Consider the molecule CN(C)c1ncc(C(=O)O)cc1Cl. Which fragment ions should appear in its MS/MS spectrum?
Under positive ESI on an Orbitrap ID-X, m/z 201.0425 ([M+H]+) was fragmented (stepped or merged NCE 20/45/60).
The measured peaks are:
# over 30%
201.0425 / 158.0001
# 5 to 30%
199.0268 / 186.0190
# up to 5%
185.0111 / 156.9923 / 141.0212 / 114.0103
